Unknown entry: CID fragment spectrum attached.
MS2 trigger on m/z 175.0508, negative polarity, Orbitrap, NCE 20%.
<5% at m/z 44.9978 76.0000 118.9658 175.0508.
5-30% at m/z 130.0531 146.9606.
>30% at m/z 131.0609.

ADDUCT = [M-H]-
FORMULA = C9H8N2O2
SMILES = Cc1c(C(=O)O)ccc2cncn12
